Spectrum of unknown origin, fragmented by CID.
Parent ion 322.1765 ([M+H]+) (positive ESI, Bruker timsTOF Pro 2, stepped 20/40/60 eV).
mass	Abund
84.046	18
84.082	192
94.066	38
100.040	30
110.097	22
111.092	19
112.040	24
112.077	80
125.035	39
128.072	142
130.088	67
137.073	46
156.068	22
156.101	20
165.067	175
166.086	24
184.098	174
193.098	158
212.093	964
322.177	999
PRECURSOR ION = C16H24N3O4+
FORMULA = C16H23N3O4
RDBE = 7
SMILES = CC1(C(=O)O)CCN(C(=O)CCc2nc(C3CCCC3)no2)C1
